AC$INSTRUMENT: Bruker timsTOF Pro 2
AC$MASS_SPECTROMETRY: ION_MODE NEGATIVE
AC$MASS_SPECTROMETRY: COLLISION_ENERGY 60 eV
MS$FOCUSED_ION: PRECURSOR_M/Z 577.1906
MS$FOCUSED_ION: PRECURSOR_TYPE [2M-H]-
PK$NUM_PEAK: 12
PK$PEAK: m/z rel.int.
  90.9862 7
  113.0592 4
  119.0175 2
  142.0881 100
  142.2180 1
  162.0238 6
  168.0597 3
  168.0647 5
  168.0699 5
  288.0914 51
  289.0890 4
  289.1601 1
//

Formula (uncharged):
C12H19NO5S
Assign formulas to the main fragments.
288.0914 C12H18NO5S-, 162.0238 C5H8NO3S-, 142.0881 C7H12NO2-, 113.0592 C6H9O2-, 90.9862 C2H3O2S-
Resolved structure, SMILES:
O=C(O)C(CNC(=O)C1CCCS1(=O)=O)CC1CC1
